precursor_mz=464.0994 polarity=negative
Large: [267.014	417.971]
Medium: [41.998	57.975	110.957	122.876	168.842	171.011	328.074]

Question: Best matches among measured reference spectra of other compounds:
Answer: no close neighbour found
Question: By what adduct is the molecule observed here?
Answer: [M-H]-
Question: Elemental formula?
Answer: C25H23NO4S2
Question: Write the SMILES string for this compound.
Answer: COc1ccc(S(=O)(=O)C(CNC(=O)Cc2cccc3ccccc23)c2cccs2)cc1
Question: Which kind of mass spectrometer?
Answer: Orbitrap ID-X
Question: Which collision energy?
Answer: NCE 20
